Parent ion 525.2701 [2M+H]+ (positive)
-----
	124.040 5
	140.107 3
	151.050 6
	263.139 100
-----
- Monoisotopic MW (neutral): 262.1317
- Molecular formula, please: C14H18N2O3
- Groups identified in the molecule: amide, alcohol, pyridine, pyrrolidine
- Which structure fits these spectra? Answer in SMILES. O=C(c1cncc(O)c1)N1CCC(O)C12CCCC2
- Instrument: Bruker timsTOF Pro 2
- Which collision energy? stepped 20/40/60 eV
- Collision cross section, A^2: 229.8
